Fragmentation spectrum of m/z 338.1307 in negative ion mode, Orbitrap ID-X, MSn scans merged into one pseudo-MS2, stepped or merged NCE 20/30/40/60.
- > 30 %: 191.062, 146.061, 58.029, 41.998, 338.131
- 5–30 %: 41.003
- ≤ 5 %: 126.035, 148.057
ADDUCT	[M-H]-
NEUTRAL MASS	339.1383
CANDIDATE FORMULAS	C11H22FN5O4S (+1.0 ppm), C19H18FN3O2 (-1.0 ppm), C15H27Cl2NO3 (+3.5 ppm); 27 CHNOPSFCl formulas within 5 ppm
FORMULA	C19H18FN3O2
DIAGNOSTIC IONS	41.998 = cyanate
RDBE	12
GROUPS	amide; benzene ring; indole; aryl fluoride
SMILES	c12ccc(F)cc1c(C(=O)NC(CC(N)=O)c1ccccc1)cn2C
